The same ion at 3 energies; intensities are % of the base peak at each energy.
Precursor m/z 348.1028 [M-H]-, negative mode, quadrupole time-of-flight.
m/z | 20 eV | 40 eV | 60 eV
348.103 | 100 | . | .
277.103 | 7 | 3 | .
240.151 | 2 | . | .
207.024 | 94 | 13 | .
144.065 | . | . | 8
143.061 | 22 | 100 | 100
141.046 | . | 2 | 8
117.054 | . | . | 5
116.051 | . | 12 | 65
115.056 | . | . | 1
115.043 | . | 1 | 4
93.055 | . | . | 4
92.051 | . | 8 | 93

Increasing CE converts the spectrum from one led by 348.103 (C16H18N3O4S-) to one led by 143.061 (C9H7N2-).
{"fragments": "207.024 C9H7N2O2S-; 143.061 C9H7N2-", "formula": "C16H19N3O4S", "smiles": "CC1CCCN(S(=O)(=O)c2cnn(-c3ccccc3)c2)C1C(=O)O", "name": "3-methyl-1-[(1-phenyl-1H-pyrazol-4-yl)sulfonyl]piperidine-2-carboxylic acid"}
